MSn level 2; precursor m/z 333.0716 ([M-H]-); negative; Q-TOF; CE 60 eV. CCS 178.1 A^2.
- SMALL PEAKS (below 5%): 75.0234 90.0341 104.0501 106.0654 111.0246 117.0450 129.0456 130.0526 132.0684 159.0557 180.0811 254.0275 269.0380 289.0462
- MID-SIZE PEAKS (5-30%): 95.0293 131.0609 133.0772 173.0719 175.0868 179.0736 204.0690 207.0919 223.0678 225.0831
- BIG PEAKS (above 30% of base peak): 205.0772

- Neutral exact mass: 334.0787
- What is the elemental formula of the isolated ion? C16H14FN2O3S-
- Interpreted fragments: 175.0868 C10H11N2O-, 173.0719 C10H9N2O-, 133.0772 C8H9N2-, 131.0609 C8H7N2-, 129.0456 C8H5N2-
- m/z 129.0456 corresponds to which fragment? C8H5N2-
- The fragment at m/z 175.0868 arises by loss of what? C6H3FO2S
- Molecular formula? C16H15FN2O3S
- From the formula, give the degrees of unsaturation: 10
- What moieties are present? amide; aniline nitrogen; sulfonamide; benzene ring; aryl fluoride
- Resolved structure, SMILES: CC(=O)N1Cc2ccc(NS(=O)(=O)c3ccccc3F)cc2C1
